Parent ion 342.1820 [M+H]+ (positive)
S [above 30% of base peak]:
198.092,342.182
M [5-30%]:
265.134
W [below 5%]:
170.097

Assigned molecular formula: C19H23N3O3. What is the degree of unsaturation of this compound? 10. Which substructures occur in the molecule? amide; methoxy; tertiary amine; benzene ring; pyridine; pyrrolidine. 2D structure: COC1CC(C(N)=O)N(Cc2ccccc2OCc2ccccn2)C1. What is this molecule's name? (2S,4S)-4-methoxy-1-({2-[(pyridin-2-yl)methoxy]phenyl}methyl)pyrrolidine-2-carboxamide. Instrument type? Bruker timsTOF Pro 2. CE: 20 eV. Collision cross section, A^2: 171.5.
